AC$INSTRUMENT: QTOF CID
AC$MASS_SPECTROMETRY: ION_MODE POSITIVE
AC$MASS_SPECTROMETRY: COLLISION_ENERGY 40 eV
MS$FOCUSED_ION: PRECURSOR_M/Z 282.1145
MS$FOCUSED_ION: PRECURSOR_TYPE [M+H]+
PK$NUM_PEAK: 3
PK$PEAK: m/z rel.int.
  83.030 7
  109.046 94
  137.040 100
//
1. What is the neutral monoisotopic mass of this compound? 281.1063
2. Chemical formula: C14H16FNO4
3. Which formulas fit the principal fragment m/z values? 137.040 C8H6FO+, 109.046 C7H6F+
4. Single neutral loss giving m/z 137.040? C6H11NO3
5. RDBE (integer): 7
6. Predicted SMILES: O=C(c1cc(F)ccc1C)N1CCOC(CC(=O)O)C1
